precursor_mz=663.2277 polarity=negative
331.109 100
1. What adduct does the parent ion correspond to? [2M-H]-
2. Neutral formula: C17H17FN2O4
3. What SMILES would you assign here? O=C(O)C1CCCN(C(=O)Cc2coc(-c3ccc(F)cc3)n2)C1
4. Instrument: Bruker timsTOF Pro 2
5. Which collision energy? 20 eV
6. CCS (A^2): 243.3
